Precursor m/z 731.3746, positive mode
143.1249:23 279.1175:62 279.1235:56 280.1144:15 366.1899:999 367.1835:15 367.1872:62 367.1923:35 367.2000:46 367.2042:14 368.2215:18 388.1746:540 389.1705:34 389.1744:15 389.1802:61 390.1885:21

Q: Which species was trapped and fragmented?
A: [2M+H]+
Q: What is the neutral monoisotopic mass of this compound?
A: 365.1852
Q: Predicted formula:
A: C20H23N5O2
Q: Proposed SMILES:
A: COc1cccc(CN2CCC(NC(=O)c3cnn4cccnc34)CC2)c1
Q: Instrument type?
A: Bruker timsTOF Pro 2
Q: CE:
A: stepped 20/40/60 eV
Q: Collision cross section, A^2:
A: 280.6
